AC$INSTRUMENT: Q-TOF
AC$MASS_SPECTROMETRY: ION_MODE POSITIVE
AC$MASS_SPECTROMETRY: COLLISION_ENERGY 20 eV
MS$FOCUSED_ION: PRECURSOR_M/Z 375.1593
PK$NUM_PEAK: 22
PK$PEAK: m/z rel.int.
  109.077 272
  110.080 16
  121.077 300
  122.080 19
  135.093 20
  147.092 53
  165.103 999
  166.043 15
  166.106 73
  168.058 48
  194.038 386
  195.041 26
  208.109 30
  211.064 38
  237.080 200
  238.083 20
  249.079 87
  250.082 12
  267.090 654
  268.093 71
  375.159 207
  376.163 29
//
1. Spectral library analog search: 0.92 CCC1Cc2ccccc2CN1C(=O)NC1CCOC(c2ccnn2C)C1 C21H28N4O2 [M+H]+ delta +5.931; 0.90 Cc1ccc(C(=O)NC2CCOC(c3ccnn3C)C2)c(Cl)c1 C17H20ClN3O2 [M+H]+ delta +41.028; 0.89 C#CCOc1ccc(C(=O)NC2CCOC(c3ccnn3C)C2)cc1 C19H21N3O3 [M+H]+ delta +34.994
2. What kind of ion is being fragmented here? [M+H]+
3. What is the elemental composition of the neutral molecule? C19H23ClN4O2
4. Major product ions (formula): 267.090 C13H16ClN2O2+, 194.038 C10H9ClNO+, 165.103 C9H13N2O+
5. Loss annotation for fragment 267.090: C6H8N2
6. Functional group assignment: urea, benzene ring, pyrazole, aryl chloride
7. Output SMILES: C1CN(C(=O)NC2CCOC(c3ccnn3C)C2)Cc2c(Cl)cccc21
